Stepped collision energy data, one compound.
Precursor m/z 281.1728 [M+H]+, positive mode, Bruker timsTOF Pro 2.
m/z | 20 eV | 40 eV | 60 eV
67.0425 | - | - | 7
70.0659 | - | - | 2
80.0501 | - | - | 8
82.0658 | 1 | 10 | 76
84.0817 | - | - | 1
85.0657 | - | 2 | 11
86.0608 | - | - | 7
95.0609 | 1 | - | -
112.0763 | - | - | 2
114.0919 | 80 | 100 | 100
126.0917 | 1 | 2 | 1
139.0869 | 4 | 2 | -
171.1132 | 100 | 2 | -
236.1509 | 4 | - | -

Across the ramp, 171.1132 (C8H15N2O2+) is the base peak at the low end and 114.0919 (C6H12NO+) at the high end.
1. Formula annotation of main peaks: 171.1132 C8H15N2O2+, 114.0919 C6H12NO+, 85.0657 C5H9O+, 82.0658 C5H8N+
2. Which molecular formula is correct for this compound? C12H20N6O2
3. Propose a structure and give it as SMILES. COCC1(C(N)=O)CCCN1Cc1nnnn1C1CC1
